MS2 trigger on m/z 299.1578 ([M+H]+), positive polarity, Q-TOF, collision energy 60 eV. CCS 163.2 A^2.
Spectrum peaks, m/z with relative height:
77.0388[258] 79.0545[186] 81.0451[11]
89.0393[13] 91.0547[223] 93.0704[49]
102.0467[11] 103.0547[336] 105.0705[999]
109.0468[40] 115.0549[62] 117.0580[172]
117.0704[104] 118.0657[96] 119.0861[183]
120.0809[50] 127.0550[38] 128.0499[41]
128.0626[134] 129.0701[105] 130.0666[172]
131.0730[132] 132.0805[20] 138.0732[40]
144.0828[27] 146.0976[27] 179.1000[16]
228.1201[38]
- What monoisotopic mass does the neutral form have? 298.1493
- Assign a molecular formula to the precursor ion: C15H21F2N2O2+
- What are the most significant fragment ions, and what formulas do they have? 131.0730 C9H9N+, 130.0666 C6H9FNO+, 128.0626 C10H8+, 117.0580 C5H8FNO+, 103.0547 C8H7+, 91.0547 C7H7+, 79.0545 C6H7+, 77.0388 C6H5+
- Formula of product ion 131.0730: C9H9N+
- Which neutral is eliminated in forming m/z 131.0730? C6H12F2NO2
- Hallmark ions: 91.0547 = benzyl/tropylium, 77.0388 = phenyl
- Formula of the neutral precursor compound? C15H20F2N2O2
- Double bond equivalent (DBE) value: 6
- Functional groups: lactam; tertiary amine; benzene ring; piperazine
- Structure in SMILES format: Cc1ccccc1C1C(=O)NCCN1CCOCC(F)F
